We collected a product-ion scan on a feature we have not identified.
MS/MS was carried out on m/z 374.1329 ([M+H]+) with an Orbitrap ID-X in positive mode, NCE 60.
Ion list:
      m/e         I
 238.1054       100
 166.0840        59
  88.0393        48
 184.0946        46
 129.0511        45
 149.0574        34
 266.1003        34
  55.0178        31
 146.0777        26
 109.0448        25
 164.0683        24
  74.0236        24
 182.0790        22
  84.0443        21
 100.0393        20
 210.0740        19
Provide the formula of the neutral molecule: C16H18F3N3O4. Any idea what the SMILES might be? O=C(CCc1nc(-c2ccoc2)no1)N1CCCC(O)(C(F)(F)F)CC1.
